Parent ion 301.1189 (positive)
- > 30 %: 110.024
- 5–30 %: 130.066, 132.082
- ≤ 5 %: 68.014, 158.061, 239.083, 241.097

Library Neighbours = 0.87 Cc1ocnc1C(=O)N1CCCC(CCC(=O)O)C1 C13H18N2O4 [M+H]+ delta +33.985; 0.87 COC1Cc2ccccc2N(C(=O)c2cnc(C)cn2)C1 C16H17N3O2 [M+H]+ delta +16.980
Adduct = [M+H]+
Candidate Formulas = C16H16N2O4 (+2.1 ppm), C13H23ClF2OS (-3.3 ppm), C11H16F4N2O3 (+6.4 ppm); 42 CHNOPSFCl formulas within 10 ppm
Formula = C16H16N2O4
Fragments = 132.082 C9H10N+; 130.066 C9H8N+; 110.024 C5H4NO2+; 68.014 C3H2NO+
Smiles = Cc1ocnc1C(=O)N1CCC(CC(=O)O)c2ccccc21
Instrument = Bruker timsTOF Pro 2
Collision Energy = 40 eV
Ccs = 162.0
